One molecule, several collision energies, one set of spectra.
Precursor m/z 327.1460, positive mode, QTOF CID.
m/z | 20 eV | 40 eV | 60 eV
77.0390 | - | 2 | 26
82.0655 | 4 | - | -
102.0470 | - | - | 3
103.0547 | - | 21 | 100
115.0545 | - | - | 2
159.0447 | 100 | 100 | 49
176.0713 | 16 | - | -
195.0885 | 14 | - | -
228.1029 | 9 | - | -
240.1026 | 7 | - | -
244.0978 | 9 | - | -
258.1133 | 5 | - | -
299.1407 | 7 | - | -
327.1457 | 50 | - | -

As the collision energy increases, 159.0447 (C10H7O2+) gives way to 103.0547 (C8H7+) as the dominant ion.
ADDUCT	[M+H]+
FORMULA	C17H18N4O3
SMILES	Cc1ccc2oc(C(=O)N3CCC(O)(Cn4ccnn4)C3)cc2c1
